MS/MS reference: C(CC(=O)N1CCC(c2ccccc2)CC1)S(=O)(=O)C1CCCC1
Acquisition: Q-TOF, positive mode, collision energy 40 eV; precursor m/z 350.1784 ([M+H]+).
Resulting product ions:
|mz|rel. int.|
|:---|:---|
|84.0809|8|
|91.0543|10|
|102.9850|27|
|112.0762|6|
|117.0700|6|
|120.9956|19|
|145.1013|25|
|160.1124|16|
|162.1281|83|
|188.1074|32|
|216.1386|100|
|264.1057|36|
